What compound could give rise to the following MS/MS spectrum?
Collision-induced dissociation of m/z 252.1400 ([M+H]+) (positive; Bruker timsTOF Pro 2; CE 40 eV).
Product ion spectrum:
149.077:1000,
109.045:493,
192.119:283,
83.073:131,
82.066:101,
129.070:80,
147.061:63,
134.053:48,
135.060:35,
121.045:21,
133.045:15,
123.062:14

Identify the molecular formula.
C14H18FNO2
Structure, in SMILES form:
O=C(O)CCN1CCC(Cc2ccc(F)cc2)C1
Annotated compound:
3-{3-[(4-fluorophenyl)methyl]pyrrolidin-1-yl}propanoic acid
